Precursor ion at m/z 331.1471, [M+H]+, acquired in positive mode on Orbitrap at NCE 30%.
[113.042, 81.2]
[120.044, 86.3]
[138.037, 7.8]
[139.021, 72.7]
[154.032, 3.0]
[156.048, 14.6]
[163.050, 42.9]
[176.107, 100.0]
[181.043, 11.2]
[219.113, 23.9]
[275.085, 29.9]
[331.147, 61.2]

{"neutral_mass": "330.1402", "formula": "C18H22N2O2S", "fragments": "275.085 C14H15N2O2S+, 219.113 C12H15N2O2+, 176.107 C11H14NO+, 163.050 C8H7N2O2+, 156.048 C7H10NOS+, 139.021 C7H7OS+, 120.044 C7H6NO+, 113.042 C6H9S+", "groups": "amide, benzene ring, thiophene", "smiles": "Cc1scc(C(=O)NN=Cc2ccc(OCC(C)C)cc2)c1C"}
